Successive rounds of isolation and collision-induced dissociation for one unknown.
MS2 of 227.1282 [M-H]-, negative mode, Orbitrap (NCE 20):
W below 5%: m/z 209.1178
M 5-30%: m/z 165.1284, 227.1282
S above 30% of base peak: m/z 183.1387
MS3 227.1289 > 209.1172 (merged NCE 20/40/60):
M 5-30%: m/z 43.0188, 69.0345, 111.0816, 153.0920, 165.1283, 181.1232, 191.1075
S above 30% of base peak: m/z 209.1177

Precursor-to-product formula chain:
C12H19O4- -(H2O)-> C12H17O3-
{"formula": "C12H20O4", "class": "Fatty Acyls / Fatty acids and conjugates", "np_class": "Fatty acids > Fatty Acids and Conjugates > Dicarboxylic acids", "smiles": "O=C(O)C=CCCCCCCCCC(=O)O", "name": "Traumatic acid"}
